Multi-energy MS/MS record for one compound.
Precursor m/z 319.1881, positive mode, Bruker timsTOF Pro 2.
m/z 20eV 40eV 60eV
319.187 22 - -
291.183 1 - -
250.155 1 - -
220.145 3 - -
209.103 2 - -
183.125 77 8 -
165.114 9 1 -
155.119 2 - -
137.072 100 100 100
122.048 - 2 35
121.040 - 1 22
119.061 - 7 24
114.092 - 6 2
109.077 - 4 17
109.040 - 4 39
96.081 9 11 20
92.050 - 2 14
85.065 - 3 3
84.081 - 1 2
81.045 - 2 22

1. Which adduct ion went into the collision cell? [M+H]+
2. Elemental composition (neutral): C15H22N6O2
3. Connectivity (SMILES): CC(C)c1[nH]ncc1C(=O)N1CCCC(O)(Cn2ccnn2)C1
